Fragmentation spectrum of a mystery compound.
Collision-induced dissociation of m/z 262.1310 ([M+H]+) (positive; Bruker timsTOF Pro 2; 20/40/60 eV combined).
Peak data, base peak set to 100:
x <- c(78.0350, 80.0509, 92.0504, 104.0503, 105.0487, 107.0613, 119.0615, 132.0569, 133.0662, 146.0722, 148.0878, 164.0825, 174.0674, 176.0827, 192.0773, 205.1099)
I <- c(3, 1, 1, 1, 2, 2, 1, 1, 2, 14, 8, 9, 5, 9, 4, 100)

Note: [M+H]+ assumed; M = 262.1310 - 1.0073 = 261.1237 Da.
Candidate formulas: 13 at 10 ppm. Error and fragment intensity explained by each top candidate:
C9H16FN5O3 0.0 ppm, 97%
C12H15N5O2 +4.4 ppm, 99%
C7H16ClN9 +7.7 ppm, 98%
Fragments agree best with C12H15N5O2, which has 8 rings plus double bonds and a +4.4 ppm error.
Major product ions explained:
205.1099 C10H13N4O+, loss of C2H3NO
176.0827 C9H10N3O+, loss of C3H6N2O
174.0674 C9H8N3O+, loss of C3H8N2O
148.0878 C8H10N3+, loss of C4H6N2O2
146.0722 C8H8N3+, loss of C4H8N2O2
Structure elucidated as CNC(=O)N(C)C(=O)c1cnc2c(c1)c(C)nn2C; its formula is C12H15N5O2.
